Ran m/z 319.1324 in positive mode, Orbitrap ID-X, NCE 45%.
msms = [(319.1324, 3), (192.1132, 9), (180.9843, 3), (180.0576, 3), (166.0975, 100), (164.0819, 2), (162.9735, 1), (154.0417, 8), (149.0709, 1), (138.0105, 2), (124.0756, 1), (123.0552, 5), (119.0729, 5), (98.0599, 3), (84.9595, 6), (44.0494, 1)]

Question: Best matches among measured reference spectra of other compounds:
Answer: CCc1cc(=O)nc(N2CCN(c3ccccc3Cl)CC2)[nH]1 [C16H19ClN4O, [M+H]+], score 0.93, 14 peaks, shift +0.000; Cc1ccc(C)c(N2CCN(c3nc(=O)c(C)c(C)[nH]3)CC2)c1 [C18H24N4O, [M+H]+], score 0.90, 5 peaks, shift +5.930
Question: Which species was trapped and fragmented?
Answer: [M+H]+
Question: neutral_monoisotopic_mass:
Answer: 318.1247
Question: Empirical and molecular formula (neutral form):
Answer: C16H19ClN4O
Question: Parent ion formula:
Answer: C16H20ClN4O+
Question: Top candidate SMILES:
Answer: Cc1[nH]c(N2CCN(c3cccc(Cl)c3)CC2)nc(=O)c1C
